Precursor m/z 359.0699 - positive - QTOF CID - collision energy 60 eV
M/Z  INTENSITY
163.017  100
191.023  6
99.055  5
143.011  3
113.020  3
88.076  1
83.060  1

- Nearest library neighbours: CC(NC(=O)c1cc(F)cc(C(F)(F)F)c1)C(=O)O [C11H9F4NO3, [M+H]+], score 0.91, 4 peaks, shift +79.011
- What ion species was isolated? [M+H]+
- Exact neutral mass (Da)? 358.0610
- What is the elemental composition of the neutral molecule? C12H14F4N2O4S
- Which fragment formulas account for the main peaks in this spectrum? 163.017 C4H7N2O3S+, 143.011 C7H2F3+, 99.055 C4H7N2O+
- For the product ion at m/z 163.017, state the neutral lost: C8H8F4O
- Translate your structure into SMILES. COCCN(CC(N)=O)S(=O)(=O)c1ccc(F)c(C(F)(F)F)c1
